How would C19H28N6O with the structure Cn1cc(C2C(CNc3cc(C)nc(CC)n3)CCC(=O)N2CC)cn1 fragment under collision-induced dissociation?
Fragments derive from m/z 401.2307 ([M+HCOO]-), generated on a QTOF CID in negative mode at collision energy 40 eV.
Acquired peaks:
355.2246 | 100 C19H27N6O-; 136.0883 | 64 C7H10N3-; 206.1305 | 57 C11H16N3O-; 112.0771 | 22 C6H10NO-; 86.0615 | 10 C4H8NO-; 131.0616 | 3 C8H7N2-
CCS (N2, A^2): 201.8
